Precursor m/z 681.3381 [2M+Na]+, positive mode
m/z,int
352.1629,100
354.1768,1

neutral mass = 329.1739
formula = C18H23N3O3
precursor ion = C36H46N6NaO6+
fragments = 352.1629 C18H23N3NaO3+
instrument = Bruker timsTOF Pro 2
collision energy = stepped 20/40/60 eV
ccs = 246.6
